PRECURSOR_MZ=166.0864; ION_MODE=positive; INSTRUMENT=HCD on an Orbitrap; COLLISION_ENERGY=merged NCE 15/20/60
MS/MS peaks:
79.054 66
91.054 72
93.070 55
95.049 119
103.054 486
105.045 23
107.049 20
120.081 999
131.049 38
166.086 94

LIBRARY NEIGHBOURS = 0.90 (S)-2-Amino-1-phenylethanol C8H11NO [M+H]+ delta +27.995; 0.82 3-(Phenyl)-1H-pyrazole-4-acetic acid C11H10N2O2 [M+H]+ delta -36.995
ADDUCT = [M+H]+
FORMULA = C9H11NO2
FRAGMENTS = 120.081 C8H10N+, 103.054 C8H7+, 91.054 C7H7+
DIAGNOSTIC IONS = 120.081 = phenylalanine immonium; 91.054 = benzyl/tropylium
CLASS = Carboxylic acids and derivatives / Amino acids, peptides, and analogues
NAME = phenylalanine
SMILES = NC(Cc1ccccc1)C(=O)O
REPORTED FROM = Caenorhabditis elegans, Escherichia coli, Atractylodes lancea and others
